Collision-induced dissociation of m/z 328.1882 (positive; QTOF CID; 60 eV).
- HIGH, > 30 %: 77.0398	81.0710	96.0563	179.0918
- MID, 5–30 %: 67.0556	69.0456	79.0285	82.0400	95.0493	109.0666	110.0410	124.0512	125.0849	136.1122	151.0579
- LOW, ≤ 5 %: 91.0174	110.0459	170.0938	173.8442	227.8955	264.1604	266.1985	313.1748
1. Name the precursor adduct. [M+H]+
2. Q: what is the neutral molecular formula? C16H21N7O
3. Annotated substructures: amide; aniline nitrogen; pyrimidine
4. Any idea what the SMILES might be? O=C(C1CCC(Nc2ncccn2)CC1)N1CCn2ncnc2C1
